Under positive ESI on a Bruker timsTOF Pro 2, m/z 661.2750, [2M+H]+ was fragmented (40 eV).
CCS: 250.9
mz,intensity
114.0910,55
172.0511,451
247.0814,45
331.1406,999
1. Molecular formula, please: C16H18N4O4
2. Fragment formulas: 331.1406 C16H19N4O4+; 172.0511 C9H6N3O+; 114.0910 C6H12NO+
3. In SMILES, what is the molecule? O=C(O)CN(C(=O)c1ccc(-n2cncn2)cc1)C1CCOCC1
